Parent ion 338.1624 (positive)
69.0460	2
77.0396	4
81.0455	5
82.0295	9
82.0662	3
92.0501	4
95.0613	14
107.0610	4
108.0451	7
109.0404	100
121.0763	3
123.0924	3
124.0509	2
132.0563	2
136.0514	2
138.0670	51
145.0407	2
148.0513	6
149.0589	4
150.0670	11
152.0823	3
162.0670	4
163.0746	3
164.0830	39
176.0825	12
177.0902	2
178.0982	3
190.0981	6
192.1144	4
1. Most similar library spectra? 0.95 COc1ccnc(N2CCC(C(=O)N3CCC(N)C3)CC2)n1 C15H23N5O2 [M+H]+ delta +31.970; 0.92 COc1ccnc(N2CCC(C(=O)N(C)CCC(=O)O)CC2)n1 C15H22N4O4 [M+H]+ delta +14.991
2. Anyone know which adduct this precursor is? [M+H]+
3. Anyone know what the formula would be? C18H19N5O2
4. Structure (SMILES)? COc1ccnc(N2CCC(c3nc(-c4ccccc4)no3)CC2)n1
5. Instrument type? Bruker timsTOF Pro 2
6. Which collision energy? 60 eV
7. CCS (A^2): 174.9
